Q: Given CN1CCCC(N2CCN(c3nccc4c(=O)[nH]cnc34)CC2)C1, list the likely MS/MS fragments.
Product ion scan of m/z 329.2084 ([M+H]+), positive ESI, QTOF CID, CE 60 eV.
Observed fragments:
70.0665:9 96.0814:9 98.0972:100
Ion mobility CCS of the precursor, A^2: 181.0
